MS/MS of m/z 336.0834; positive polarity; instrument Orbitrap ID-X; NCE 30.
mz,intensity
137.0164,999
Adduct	[M+H]+
Formula	C15H17N3O2S2
Name	N-({imidazo[2,1-b][1,3]thiazol-6-yl}methyl)-2,4,6-trimethylbenzene-1-sulfonamide
Smiles	Cc1cc(C)c(S(=O)(=O)NCc2cn3ccsc3n2)c(C)c1
